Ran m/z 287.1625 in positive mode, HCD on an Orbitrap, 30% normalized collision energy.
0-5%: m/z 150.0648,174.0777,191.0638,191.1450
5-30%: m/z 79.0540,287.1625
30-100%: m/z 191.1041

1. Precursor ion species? [M+H]+
2. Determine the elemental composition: C14H18N6O
3. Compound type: Nucleosides, nucleotides, and analogues > Nucleoside and nucleotide analogues > Cyclopentyl nucleosides
4. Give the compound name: abacavir
5. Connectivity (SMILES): Nc1nc(NC2CC2)c2ncn(C3C=CC(CO)C3)c2n1
